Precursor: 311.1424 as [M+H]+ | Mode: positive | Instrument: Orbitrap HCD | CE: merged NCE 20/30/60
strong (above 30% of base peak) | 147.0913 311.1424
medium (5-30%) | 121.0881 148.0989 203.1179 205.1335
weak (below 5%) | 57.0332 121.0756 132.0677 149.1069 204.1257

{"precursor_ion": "C15H23N2O3S+", "formula": "C15H22N2O3S", "groups": "amide, aniline nitrogen, sulfonamide, benzene ring", "smiles": "CCC(=O)N1CCCc2cc(NS(=O)(=O)C(C)C)ccc21"}
